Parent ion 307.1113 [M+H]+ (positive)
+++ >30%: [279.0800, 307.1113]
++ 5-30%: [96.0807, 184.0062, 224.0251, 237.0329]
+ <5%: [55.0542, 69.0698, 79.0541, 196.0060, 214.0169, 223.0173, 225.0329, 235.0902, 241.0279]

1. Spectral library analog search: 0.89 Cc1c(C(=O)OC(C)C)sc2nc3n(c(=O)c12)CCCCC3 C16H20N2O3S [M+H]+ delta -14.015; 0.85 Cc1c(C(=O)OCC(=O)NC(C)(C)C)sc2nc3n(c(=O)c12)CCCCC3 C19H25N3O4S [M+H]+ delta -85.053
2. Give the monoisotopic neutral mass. 306.1038
3. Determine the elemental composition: C15H18N2O3S
4. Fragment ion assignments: 279.0800 C13H15N2O3S+, 237.0329 C10H9N2O3S+, 224.0251 C9H8N2O3S+
5. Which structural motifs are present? ester; thiophene; pyrimidine
6. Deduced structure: CCOC(=O)c1sc2nc3n(c(=O)c2c1C)CCCCC3
7. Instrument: Orbitrap ID-X
8. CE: stepped or merged NCE 20/45/60
